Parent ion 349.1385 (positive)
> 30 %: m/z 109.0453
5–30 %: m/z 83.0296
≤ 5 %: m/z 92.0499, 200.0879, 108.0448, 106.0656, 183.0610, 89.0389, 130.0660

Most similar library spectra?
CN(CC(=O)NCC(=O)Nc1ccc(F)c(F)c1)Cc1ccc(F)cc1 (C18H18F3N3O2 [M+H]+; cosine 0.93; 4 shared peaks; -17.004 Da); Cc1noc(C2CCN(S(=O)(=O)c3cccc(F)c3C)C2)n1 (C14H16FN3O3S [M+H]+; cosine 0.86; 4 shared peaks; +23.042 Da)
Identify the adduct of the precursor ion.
[M+H]+
Possible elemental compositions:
C18H21FN2O2S (+1.3 ppm), C12H23F3N2O4S (-5.3 ppm), C20H19F3O2 (-7.2 ppm); 87 CHNOPSFCl formulas within 10 ppm
Composition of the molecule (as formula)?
C18H21FN2O2S
Determine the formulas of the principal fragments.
200.0879 C13H11FN+, 109.0453 C7H6F+, 92.0499 C6H6N+
double_bond_equivalents:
9
Structure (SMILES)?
c1cc(CNc2ccc(S(=O)(=O)NC3CCCC3)cc2)ccc1F
Instrument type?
Bruker timsTOF Pro 2
Collision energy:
60 eV
CCS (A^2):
175.7
